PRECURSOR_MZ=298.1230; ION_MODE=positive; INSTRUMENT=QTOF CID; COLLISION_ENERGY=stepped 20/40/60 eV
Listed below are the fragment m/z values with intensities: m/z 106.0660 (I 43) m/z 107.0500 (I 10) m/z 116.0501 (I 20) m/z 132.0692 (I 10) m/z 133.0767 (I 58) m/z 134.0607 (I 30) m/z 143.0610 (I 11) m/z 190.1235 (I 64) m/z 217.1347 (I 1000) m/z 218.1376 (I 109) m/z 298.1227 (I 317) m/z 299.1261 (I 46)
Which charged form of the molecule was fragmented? [M+H]+
Give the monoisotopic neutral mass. 297.1147
Neutral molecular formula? C13H19N3O3S
Which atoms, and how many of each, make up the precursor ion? C13H20N3O3S+
Which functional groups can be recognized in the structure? amide; aniline nitrogen; sulfonamide; benzene ring
In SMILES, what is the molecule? CC(C)(C)C(=O)Nc1ccc2c(c1)N(S(N)(=O)=O)CC2
